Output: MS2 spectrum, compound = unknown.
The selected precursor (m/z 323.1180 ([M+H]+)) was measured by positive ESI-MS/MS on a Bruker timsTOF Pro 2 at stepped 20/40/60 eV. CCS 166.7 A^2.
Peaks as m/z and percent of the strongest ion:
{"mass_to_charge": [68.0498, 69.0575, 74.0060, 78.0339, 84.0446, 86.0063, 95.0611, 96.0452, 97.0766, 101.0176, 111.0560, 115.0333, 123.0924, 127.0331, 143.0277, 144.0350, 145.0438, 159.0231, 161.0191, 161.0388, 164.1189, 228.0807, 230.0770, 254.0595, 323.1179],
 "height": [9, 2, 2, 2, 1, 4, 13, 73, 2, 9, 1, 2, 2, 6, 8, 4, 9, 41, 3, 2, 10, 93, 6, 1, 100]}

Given [M+H]+, one obtains M = 323.1180 - 1.0073 = 322.1107 Da.
Mass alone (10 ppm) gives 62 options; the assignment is C14H18N4O3S, error +2.4 ppm, RDBE 8.
Formulas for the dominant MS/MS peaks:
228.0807 C9H14N3O2S+, loss of C5H5NO
143.0277 C5H7N2OS+, loss of C9H12N2O2
101.0176 C3H5N2S+, loss of C11H14N2O3
96.0452 C5H6NO+, loss of C9H13N3O2S
95.0611 C5H7N2+, loss of C9H12N2O3S
86.0063 C3H4NS+, loss of C11H15N3O3
68.0498 C4H6N+, loss of C10H13N3O3S
Structure: Cc1nc(S(=O)(=O)N2CCC(Oc3cccnc3)C2)cn1C (C14H18N4O3S).
